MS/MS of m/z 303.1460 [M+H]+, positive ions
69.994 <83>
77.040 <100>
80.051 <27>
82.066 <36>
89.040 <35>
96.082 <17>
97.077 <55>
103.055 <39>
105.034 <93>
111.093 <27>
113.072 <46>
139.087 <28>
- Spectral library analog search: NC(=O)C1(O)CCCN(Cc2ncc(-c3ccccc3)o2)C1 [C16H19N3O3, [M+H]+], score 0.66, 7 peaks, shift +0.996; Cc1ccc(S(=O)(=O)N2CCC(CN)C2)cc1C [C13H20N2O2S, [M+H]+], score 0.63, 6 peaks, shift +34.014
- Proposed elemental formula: C15H18N4O3
- Fragment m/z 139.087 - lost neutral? C8H8N2O2
- Can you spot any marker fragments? 77.040 = phenyl
- Which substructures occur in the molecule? amide; alcohol; tertiary amine; benzene ring; piperazine
- Output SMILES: C1CN(C)C(CO)CN1C(=O)c1nnc(-c2ccccc2)o1
- Can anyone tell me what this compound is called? [1-methyl-4-(5-phenyl-1,3,4-oxadiazole-2-carbonyl)piperazin-2-yl]methanol
- Which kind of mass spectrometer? Bruker timsTOF Pro 2
- CE: 60 eV
- Collision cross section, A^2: 178.1
